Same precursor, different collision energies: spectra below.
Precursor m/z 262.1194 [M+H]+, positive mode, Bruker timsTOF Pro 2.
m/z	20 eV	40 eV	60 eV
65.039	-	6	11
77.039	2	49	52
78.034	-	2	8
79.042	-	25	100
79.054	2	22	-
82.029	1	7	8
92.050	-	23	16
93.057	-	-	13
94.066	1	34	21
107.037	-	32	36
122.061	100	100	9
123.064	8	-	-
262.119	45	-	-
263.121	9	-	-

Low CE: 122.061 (C7H8NO+) most intense. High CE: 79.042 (C5H5N+) most intense.
What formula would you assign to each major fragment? 122.061 C7H8NO+, 107.037 C6H5NO+, 94.066 C6H8N+, 93.057 C6H7N+, 92.050 C6H6N+, 79.042 C5H5N+, 77.039 C6H5+. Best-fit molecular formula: C13H15N3O3. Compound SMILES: COc1cccc(CN(C)C(=O)c2cc(C)no2)n1.
